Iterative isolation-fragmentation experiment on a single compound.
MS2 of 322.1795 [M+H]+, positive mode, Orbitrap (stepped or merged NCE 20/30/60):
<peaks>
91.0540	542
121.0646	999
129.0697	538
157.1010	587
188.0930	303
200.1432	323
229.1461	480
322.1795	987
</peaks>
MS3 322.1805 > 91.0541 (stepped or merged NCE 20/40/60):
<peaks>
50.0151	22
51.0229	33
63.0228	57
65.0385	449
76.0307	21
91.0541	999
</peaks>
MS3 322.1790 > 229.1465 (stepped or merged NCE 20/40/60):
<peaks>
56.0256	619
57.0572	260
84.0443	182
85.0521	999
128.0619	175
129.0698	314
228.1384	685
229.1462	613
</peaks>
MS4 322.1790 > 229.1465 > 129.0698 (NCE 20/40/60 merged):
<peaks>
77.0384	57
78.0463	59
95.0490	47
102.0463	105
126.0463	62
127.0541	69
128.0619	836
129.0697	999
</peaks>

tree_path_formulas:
C21H24NO2+ -(C14H17NO2)-> C7H7+
C21H24NO2+ -(C6H5O)-> C15H19NO+ -(C5H10NO)-> C10H9+
Top-ranked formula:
C21H23NO2
Structure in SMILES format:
C1(c2ccccc2)CC2(C1)CN(C(=O)C(C)Oc1ccccc1)C2
